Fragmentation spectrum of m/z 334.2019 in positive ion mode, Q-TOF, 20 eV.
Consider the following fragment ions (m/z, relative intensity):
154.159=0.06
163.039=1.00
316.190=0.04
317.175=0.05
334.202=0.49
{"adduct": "[M+H]+", "formula": "C19H27NO4", "name": "N-[2-(cyclohexylmethyl)-3-hydroxypropyl]-2,3-dihydro-1,4-benzodioxine-6-carboxamide", "smiles": "O=C(NCC(CO)CC1CCCCC1)c1ccc2c(c1)OCCO2"}
